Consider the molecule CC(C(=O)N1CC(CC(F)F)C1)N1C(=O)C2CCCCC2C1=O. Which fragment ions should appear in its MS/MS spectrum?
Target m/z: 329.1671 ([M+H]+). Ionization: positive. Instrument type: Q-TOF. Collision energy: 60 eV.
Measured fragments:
180.1025 28
152.1075 7 C9H14NO+
124.1125 12 C8H14N+
122.0778 4 C5H10F2N+
109.1018 27
109.0654 24
107.0864 3
95.0497 4 C6H7O+
93.0705 2
81.0708 100 C6H9+
79.0549 24
77.0395 4
70.0298 64 C3H4NO+
67.0555 7 C5H7+
